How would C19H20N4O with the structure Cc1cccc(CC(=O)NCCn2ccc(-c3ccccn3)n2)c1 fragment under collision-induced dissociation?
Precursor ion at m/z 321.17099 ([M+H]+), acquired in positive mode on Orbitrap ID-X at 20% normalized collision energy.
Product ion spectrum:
tall: 176.10702 [C11H14NO+]; 321.17107 [C19H21N4O+]. medium: 146.07118 [C8H8N3+]; 189.11348 [C10H13N4+]. short: 172.08696 [C10H10N3+]; 303.16086 [C19H19N4+].
